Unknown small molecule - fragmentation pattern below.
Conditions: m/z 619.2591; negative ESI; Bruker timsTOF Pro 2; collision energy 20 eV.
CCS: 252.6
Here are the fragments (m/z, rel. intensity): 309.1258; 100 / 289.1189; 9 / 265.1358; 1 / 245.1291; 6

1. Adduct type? [2M-H]-
2. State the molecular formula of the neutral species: C15H19FN2O4
3. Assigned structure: C1C(F)CN(C(=O)c2ccc(OC(C)C)nc2)C1CC(=O)O
